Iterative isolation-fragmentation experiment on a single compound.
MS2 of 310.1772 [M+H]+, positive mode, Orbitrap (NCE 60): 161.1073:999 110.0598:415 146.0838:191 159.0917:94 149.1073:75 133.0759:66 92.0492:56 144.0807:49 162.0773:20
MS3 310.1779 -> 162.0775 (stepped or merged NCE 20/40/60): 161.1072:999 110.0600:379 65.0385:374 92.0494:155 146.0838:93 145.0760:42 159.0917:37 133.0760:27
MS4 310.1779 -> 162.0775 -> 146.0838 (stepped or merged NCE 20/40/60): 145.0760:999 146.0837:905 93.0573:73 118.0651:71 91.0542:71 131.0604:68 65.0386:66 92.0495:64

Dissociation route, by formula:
C16H20N7+ -(C9H12N2)-> C7H8N5+
Q: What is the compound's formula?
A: C16H19N7
Q: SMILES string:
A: Cn1cnc2c(NCc3cccnc3N3CCCC3)ncnc21
Q: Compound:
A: 9-methyl-N-{[2-(pyrrolidin-1-yl)pyridin-3-yl]methyl}-9H-purin-6-amine
